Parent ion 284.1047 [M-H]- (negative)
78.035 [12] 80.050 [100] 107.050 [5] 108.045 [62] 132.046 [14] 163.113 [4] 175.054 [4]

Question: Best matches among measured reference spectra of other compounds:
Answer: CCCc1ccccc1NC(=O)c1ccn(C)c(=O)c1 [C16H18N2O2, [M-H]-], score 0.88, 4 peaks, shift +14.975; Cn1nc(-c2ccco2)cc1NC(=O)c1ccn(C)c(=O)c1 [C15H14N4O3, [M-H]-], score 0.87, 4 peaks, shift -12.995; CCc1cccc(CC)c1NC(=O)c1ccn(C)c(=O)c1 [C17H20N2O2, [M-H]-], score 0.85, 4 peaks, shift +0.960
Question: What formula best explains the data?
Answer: C15H15N3O3
Question: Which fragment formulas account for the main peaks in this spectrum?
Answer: 132.046 C8H6NO-; 108.045 C6H6NO-; 80.050 C5H6N-; 78.035 C5H4N-
Question: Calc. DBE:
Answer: 10
Question: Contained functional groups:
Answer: amide, benzene ring, pyridine
Question: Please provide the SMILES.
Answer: c1cc(CC(N)=O)ccc1NC(=O)c1ccn(C)c(=O)c1
Question: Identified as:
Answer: N-[4-(carbamoylmethyl)phenyl]-1-methyl-2-oxo-1,2-dihydropyridine-4-carboxamide
Question: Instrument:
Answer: Bruker timsTOF Pro 2
Question: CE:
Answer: 40 eV
Question: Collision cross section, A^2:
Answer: 186.4
